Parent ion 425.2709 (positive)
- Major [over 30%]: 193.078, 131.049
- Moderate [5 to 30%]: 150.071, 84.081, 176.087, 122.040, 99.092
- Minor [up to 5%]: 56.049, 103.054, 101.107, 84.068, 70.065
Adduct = [M+H]+
Candidate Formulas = C21H38F2O6 (-0.1 ppm), C25H33FN4O (-0.5 ppm), C16H36N6O7 (-2.2 ppm), C28H32N4 (+2.2 ppm); 28 CHNOPSFCl formulas within 5 ppm
Formula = C25H33FN4O
Diagnostic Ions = 84.081 = tetrahydropyridinium (piperidine type)
Name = Camicinal
Smiles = CC1CN(Cc2ccc(CC(=O)N3CCC(Nc4cccc(F)c4)CC3)cc2)CCN1
Instrument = Orbitrap ID-X
Collision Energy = NCE 60
